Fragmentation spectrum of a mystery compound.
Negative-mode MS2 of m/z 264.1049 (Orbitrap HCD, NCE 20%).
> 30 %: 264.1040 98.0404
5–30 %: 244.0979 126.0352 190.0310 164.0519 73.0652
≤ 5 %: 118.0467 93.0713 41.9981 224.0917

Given [M-H]-, one obtains M = 264.1049 + 1.0073 = 265.1122 Da.
7 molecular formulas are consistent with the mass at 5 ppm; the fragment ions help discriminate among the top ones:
C7H16FN7OS +0.3 ppm, 88%
C11H17F2NO4 -1.5 ppm, 99%
C14H16FNO3 +2.8 ppm, 80%
C12H18F3NS +3.7 ppm, 38%
Checked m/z 118.0467 again - fits C5H6F2N- under C11H17F2NO4, nothing fits under C7H16FN7OS.
Chosen: C11H17F2NO4. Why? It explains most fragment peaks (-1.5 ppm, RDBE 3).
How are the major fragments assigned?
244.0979 C11H15FNO4-, loss of hydrogen fluoride (FH)
118.0467 C5H6F2N-, loss of C6H10O4
98.0404 C5H5FN-, loss of C6H11FO4
73.0652 C4H9O-, loss of C7H7F2NO3
Likely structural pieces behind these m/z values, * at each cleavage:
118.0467 *N1CC(F)(F)CC1(*)C
73.0652 *OC(C)(C)C
Assigned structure CC(C)(C)OC(=O)N1CC(F)(F)CC1(C)C(=O)O; molecular formula C11H17F2NO4.
